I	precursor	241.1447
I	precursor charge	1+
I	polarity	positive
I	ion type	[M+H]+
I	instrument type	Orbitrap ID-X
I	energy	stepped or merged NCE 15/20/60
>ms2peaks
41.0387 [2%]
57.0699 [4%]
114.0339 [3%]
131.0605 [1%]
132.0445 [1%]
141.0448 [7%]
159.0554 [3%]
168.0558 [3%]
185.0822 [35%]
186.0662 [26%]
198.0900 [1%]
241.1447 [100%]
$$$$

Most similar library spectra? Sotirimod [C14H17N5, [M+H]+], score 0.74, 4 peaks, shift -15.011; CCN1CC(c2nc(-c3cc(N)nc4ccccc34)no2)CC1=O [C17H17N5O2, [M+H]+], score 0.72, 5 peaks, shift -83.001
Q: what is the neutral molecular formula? C14H16N4
Composition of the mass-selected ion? C14H17N4+
Can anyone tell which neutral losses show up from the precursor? C4H8 (butene) to 185.0822
Substructure-indicative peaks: 57.0699 = butyl cation
Rings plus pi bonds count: 9
What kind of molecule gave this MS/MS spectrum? Imidazoquinolines
Suggested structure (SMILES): CC(C)Cn1cnc2c(N)nc3ccccc3c21
Best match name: Imiquimod
